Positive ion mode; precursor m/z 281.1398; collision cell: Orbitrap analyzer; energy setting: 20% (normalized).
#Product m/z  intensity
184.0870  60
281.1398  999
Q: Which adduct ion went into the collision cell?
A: [M+H]+
Q: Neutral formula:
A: C16H16N4O
Q: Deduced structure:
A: CCc1cc(Oc2ccc(-n3cccn3)cc2)nc(C)n1
